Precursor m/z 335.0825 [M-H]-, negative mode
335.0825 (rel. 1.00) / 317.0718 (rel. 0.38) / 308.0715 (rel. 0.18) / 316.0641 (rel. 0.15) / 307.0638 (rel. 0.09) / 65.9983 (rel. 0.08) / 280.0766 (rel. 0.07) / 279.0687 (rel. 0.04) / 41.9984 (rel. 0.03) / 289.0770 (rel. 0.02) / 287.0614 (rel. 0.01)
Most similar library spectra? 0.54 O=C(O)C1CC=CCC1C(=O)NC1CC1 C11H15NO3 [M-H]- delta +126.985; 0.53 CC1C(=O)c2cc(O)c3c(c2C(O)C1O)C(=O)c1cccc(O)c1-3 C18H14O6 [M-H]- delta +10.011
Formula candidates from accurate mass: C22H12N2O2 (-0.3 ppm), C13H24Cl2F2OS (+1.4 ppm), C12H18F2N4OS2 (+2.3 ppm); 50 CHNOPSFCl formulas within 5 ppm
Q: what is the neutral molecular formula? C22H12N2O2
Report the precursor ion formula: C22H11N2O2-
Label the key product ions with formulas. 317.0718 C22H9N2O-; 308.0715 C21H10NO2-; 280.0766 C20H10NO-
In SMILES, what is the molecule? N#Cc1cc2ccccc2c(-c2c(O)c(C#N)cc3ccccc23)c1O
Which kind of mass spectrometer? Orbitrap ID-X, MSn scans merged into one pseudo-MS2
Collision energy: merged NCE 20/40/60
